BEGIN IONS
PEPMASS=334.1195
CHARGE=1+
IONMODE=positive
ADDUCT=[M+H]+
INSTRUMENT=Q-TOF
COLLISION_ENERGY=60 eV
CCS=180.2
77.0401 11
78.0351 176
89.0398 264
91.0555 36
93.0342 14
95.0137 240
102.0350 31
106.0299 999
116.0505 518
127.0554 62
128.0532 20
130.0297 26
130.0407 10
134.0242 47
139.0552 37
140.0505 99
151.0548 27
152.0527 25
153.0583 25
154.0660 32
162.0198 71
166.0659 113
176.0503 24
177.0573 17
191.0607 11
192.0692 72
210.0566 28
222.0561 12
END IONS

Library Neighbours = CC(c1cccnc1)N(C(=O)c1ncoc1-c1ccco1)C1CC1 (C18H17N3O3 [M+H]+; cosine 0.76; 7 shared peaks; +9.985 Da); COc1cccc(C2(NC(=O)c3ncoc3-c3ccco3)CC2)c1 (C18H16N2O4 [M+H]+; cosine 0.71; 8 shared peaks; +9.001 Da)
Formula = C19H15N3O3
Diagnostic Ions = 91.0555 = benzyl/tropylium
Smiles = C=CCN(Cc1ccc(C#N)cc1)C(=O)c1ncoc1-c1ccco1
